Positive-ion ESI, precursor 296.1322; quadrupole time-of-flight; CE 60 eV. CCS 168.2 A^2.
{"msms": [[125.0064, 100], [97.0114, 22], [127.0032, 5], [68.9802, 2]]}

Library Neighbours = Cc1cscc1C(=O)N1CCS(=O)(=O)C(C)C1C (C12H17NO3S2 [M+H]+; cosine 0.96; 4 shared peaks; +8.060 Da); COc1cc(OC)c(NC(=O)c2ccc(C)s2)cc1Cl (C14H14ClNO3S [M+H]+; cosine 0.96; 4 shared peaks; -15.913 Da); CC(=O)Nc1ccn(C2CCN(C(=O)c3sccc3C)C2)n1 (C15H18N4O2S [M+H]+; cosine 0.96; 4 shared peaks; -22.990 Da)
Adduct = [M+H]+
Neutral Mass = 295.1242
Candidate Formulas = C15H21NO3S (+2.4 ppm), C9H22N5O2PS (+5.9 ppm), C12H19F2NO5 (+6.1 ppm), C10H19F2N5OS (-9.9 ppm); 21 CHNOPSFCl formulas within 10 ppm
Formula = C15H21NO3S
Smiles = CCOC(=O)CCN(CC1CC1)C(=O)c1ccc(C)s1
Name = ethyl 3-[N-(cyclopropylmethyl)-1-(5-methylthiophen-2-yl)formamido]propanoate
